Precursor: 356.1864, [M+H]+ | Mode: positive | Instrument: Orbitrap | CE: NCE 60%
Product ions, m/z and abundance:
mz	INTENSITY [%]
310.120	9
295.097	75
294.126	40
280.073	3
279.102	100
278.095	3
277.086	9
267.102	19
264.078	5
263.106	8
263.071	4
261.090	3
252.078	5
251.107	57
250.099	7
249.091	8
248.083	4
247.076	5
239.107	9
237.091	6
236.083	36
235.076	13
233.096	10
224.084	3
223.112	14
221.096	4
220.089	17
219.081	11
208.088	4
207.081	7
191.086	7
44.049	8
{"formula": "C21H25NO4", "smiles": "COc1cc2c(cc1OC)-c1c(OC)c(OC)cc3c1C(C2)N(C)CC3", "name": "Glaucine"}
